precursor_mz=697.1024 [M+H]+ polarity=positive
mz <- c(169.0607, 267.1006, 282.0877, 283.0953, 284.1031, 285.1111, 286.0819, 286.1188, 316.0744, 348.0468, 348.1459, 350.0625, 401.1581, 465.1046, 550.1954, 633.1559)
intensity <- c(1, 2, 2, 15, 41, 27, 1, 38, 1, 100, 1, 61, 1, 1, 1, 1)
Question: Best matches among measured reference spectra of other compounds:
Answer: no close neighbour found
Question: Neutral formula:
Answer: C30H28N6O6S4
Question: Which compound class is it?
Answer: Organoheterocyclic compounds / Indoles and derivatives
Question: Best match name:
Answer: Chaetocin
Question: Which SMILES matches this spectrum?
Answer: CN1C(=O)C23CC4(C56CC78SSC(CO)(C(=O)N7C5Nc5ccccc56)N(C)C8=O)c5ccccc5NC4N2C(=O)C1(CO)SS3
Question: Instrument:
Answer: Orbitrap ID-X
Question: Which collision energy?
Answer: 15% (normalized)
